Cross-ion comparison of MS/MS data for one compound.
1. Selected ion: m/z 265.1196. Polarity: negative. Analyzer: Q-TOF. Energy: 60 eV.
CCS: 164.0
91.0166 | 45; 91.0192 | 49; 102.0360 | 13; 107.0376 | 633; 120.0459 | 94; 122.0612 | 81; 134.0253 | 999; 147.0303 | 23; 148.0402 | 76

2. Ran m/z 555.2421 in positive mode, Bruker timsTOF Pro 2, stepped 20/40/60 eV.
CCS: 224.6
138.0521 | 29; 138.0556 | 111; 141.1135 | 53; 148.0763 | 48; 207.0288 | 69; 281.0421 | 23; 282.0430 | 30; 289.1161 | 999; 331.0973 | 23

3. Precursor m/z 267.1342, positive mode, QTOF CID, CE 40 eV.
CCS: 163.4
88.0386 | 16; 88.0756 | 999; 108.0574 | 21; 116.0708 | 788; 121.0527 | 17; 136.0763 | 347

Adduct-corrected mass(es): 266.1269 from 265.1196 as [M-H]-; 266.1264 from 555.2421 as [2M+Na]+; 266.1269 from 267.1342 as [M+H]+.
Formula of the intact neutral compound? C13H18N2O4. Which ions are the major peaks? from the [M+H]+ precursor, 136.0763 C8H10NO+, 116.0708 C5H10NO2+, 88.0756 C4H10NO+. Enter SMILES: CCN(CC(=O)O)CC(=O)Nc1cccc(OC)c1.
